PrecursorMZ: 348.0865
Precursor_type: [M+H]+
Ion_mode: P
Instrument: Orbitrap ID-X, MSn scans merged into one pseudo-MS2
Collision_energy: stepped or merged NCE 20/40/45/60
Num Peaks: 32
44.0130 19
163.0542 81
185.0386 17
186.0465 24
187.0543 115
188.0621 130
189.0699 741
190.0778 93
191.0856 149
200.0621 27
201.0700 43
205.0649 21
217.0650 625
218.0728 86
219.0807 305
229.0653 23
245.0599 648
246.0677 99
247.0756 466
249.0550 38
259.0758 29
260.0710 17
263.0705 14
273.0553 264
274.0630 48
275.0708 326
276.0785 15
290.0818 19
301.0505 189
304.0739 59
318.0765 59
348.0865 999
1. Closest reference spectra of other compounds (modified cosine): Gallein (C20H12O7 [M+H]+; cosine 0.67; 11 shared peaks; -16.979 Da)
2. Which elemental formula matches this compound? C20H13NO5
3. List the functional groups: lactam; benzene ring
4. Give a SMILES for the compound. O=C1NCc2c1cc1ccc3c(c1c2-c1ccc2c(c1)OCO2)OCO3
5. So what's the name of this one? Helioxanthin derivative 5-4-2
